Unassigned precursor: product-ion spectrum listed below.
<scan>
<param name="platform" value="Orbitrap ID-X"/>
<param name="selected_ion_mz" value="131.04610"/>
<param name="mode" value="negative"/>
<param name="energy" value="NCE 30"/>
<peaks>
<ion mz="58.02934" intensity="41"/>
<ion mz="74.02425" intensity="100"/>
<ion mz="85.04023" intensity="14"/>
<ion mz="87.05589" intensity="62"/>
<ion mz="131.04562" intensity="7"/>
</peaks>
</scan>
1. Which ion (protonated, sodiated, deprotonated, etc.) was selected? [M-H]-
2. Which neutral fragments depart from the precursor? CO2 (carbon dioxide) to 87.05589, CH2O2 (formic acid (or H2O + CO)) to 85.04023
3. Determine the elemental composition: C4H8N2O3
4. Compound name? Glycylglycine
5. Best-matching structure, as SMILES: NCC(=O)NCC(=O)O
